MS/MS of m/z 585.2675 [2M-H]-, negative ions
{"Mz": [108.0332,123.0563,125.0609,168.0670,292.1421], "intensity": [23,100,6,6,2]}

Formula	C14H19N3O4
Precursor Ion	C28H37N6O8-
Smiles	N(C(=O)NC1CCC(C(=O)O)CC1)c1ccnc(OC)c1
Instrument	Bruker timsTOF Pro 2
Collision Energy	60 eV
Ccs	250.9
